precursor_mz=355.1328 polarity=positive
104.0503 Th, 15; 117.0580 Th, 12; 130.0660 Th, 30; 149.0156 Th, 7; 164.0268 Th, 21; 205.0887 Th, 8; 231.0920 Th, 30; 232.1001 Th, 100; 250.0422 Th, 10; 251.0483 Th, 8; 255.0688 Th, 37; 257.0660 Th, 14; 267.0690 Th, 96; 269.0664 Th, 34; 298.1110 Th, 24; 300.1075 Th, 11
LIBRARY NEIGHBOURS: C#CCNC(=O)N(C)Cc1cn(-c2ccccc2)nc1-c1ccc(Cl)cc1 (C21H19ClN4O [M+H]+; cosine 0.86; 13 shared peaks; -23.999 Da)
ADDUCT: [M+H]+
CANDIDATE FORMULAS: C13H24Cl2F4N2 (+0.7 ppm), C19H19ClN4O (+2.2 ppm), C18H24Cl2N2O (-3.0 ppm), C9H16F6N6O2 (+4.6 ppm), C12H13F3N10 (-6.1 ppm); 91 CHNOPSFCl formulas within 10 ppm
FORMULA: C19H19ClN4O
PRECURSOR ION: C19H20ClN4O+
SMILES: CNC(=O)N(C)Cc1cn(-c2ccccc2)nc1-c1ccc(Cl)cc1
NAME: 1-{[3-(4-chlorophenyl)-1-phenyl-1H-pyrazol-4-yl]methyl}-1,3-dimethylurea
INSTRUMENT: Bruker timsTOF Pro 2
COLLISION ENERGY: 40 eV
CCS: 189.6
